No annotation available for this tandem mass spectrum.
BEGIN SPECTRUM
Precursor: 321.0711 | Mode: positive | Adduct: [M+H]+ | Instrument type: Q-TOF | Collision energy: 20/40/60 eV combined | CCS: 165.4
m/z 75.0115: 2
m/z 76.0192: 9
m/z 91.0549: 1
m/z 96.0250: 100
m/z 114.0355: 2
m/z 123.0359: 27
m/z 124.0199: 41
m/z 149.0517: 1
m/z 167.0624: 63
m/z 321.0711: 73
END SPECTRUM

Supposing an [M+H]+ ion, M works out to 321.0711 - 1.0073 = 320.0638 Da.
92 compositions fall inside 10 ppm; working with C15H13FN2O3S (+2.3 ppm; RDBE 10).
Proposed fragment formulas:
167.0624 C8H8FN2O+, loss of C7H6O2S
124.0199 C6H3FNO+, loss of C9H11NO2S
123.0359 C6H4FN2+, loss of C9H10O3S
96.0250 C5H3FN+, loss of C10H11NO3S
Bond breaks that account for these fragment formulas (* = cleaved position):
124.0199 *C(=O)c1ccc(F)cn1
96.0250 *c1ccc(F)cn1
Hence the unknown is O=C(c1ccc(F)cn1)N1CCS(=O)(=O)c2ccccc2C1, corresponding to C15H13FN2O3S.
